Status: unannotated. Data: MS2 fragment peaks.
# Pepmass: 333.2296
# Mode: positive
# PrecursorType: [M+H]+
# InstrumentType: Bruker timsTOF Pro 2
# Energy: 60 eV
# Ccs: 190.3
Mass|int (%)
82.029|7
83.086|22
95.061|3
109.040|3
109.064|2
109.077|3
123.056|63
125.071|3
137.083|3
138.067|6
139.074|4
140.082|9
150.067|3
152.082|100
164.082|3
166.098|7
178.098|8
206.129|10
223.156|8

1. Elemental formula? C18H28N4O2
2. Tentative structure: COc1nc(C)cc(N2CCC(NC(=O)C3CCCCC3)CC2)n1
